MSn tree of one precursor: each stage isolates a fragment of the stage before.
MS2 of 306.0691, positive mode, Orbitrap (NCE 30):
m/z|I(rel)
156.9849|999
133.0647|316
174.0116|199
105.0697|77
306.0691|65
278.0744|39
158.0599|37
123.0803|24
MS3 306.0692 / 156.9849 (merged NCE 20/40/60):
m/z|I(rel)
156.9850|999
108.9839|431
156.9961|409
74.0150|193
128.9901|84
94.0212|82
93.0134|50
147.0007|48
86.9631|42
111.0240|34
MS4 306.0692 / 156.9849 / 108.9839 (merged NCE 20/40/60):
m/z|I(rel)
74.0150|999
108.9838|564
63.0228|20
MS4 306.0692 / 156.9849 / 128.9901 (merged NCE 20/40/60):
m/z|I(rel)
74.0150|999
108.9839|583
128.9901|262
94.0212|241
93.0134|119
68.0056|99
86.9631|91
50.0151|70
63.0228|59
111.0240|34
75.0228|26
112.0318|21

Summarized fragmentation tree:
C16H14ClFNO2+, minus C9H11NO gives C7H3ClFO+, minus CHFO gives C6H2Cl+
C16H14ClFNO2+, minus C9H11NO gives C7H3ClFO+, minus CO gives C6H3ClF+
Q: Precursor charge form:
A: [M+H-H2O]+
Q: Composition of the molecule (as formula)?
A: C16H15ClFNO3
Q: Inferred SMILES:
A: O=C(NCC1(O)CCCc2occc21)c1c(F)cccc1Cl
